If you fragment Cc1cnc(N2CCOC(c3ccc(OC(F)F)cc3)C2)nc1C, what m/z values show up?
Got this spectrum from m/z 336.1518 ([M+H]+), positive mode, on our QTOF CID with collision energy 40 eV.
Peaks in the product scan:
abundant, 30-100%	150.103
less abundant, 5-30%	148.087, 107.061, 290.111, 224.119, 292.126, 123.089, 124.088, 108.081, 336.153, 318.142, 291.118
